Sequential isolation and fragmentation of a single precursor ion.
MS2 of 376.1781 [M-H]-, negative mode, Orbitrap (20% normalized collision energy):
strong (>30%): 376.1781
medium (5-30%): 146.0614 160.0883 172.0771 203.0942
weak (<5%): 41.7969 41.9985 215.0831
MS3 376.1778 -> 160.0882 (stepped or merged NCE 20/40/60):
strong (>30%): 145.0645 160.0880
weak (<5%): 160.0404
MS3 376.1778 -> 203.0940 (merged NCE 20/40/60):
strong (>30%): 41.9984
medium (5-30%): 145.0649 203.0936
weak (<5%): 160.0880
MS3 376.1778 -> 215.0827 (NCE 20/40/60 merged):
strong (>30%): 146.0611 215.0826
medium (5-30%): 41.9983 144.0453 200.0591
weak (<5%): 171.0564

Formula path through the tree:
C21H22N5O2- -(C12H12N2O2)-> C9H10N3-
C21H22N5O2- -(C11H11NO)-> C10H11N4O-
C21H22N5O2- -(C9H11N3)-> C12H11N2O2-
Which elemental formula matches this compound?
C21H23N5O2
Inferred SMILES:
Cc1nc2c(cc1C(=O)NC(C)c1ccc3c(c1)CCC(=O)N3)c(C)nn2C
